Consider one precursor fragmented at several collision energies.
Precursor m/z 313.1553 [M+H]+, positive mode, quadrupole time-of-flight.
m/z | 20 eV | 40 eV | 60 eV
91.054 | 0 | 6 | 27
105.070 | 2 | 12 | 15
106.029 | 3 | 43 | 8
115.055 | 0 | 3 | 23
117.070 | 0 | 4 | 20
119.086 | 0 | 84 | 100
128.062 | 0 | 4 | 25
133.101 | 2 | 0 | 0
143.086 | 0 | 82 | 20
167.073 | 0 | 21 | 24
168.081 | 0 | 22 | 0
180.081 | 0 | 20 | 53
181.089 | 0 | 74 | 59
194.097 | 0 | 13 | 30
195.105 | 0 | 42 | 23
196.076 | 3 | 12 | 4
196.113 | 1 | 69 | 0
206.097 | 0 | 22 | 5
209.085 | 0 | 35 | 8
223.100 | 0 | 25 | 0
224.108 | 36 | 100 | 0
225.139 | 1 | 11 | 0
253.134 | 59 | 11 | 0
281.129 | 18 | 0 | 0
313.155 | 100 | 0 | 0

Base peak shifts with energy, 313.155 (C18H21N2O3+) first, then 119.086 (C9H11+) at the top of the ramp.
FORMULA	C18H20N2O3
SMILES	COC(=O)c1cc(C(=O)NCC(C)c2cccc(C)c2)ccn1
NAME	methyl 4-{[2-(3-methylphenyl)propyl]carbamoyl}pyridine-2-carboxylate
